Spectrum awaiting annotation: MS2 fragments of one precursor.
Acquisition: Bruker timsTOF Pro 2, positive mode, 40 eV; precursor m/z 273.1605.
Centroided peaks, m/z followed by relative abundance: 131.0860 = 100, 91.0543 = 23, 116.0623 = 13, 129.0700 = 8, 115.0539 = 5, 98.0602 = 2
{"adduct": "[M+H]+", "formula": "C16H20N2O2", "groups": "amide; lactam; benzene ring", "name": "N-[(2,3-dihydro-1H-inden-5-yl)methyl]-1-methyl-5-oxopyrrolidine-3-carboxamide", "smiles": "CN1CC(C(=O)NCc2ccc3c(c2)CCC3)CC1=O"}
